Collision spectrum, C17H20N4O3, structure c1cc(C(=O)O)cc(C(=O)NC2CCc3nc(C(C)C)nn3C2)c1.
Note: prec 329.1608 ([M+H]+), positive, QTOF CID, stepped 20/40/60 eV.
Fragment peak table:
large: 329.162 [C17H21N4O3+]	149.024 [C8H5O3+]	164.119 [C9H14N3+]
medium: 121.029 [C7H5O2+]	182.129	148.087 [C8H10N3+]	149.095
small: 138.103 [C7H12N3+]
Collision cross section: 186.0
